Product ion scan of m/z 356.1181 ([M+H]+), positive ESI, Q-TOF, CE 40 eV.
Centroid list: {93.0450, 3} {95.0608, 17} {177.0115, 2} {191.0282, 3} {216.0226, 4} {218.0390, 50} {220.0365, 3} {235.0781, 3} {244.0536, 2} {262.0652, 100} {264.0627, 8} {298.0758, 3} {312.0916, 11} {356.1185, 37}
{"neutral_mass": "355.1103", "precursor_ion": "C17H18N5O2S+", "fragments": "312.0916 C15H14N5OS+; 262.0652 C12H12N3O2S+; 218.0390 C10H8N3OS+; 216.0226 C10H6N3OS+; 95.0608 C5H7N2+", "formula": "C17H17N5O2S", "rdbe": "12", "smiles": "O1CCN(c2nc3ccc(NC(=O)c4cnc(C)cn4)cc3s2)CC1"}
